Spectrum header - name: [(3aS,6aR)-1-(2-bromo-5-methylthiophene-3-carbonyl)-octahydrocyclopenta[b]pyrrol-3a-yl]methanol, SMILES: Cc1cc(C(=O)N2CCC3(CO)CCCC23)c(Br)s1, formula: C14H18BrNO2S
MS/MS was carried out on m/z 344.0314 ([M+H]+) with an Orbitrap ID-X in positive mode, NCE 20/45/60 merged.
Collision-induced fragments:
**TALL (> 30 %)** 202.916 [C6H4BrOS+] 344.031 [C14H19BrNO2S+]
**MEDIUM (5–30 %)** 96.003 [C5H4S+] 174.921 [C5H4BrS+] 79.054 [C6H7+]
**SHORT (≤ 5 %)** 124.112 [C8H14N+] 107.085 [C8H11+] 219.943 [C6H7BrNOS+]
